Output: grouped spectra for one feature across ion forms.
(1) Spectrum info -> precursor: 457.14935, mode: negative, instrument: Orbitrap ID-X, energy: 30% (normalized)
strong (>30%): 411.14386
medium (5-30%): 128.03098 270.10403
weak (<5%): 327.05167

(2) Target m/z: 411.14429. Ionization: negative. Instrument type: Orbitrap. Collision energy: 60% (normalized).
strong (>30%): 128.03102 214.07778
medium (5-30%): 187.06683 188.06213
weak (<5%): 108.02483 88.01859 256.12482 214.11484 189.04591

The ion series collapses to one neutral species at 412.1511 from 457.14935 as [M+HCOO]-, 412.1516 from 411.14429 as [M-H]-.
formula: C22H19F3N4O
fragments: from the [M-H]- precursor, 214.07778 C12H9FN3-, 188.06213 C10H7FN3-, 187.06683 C11H8FN2-
smiles: O=C(Nc1cc(F)cc(F)c1)C1CCCN(c2ccnc(-c3ccc(F)cc3)n2)C1
name: N-(3,5-difluorophenyl)-1-[2-(4-fluorophenyl)pyrimidin-4-yl]piperidine-3-carboxamide
